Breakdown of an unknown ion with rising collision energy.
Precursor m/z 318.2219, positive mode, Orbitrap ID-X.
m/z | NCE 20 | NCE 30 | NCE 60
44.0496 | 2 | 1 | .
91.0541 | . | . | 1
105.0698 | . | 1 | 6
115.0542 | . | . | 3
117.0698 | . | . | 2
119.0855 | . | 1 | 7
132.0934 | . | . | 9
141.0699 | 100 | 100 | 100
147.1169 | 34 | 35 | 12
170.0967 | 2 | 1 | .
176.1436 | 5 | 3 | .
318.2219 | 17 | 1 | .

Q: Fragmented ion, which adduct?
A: [M+H]+
Q: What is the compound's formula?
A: C23H27N
Q: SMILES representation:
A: CN(Cc1ccc(C(C)(C)C)cc1)Cc1cccc2ccccc12
Q: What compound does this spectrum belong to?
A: butenafine
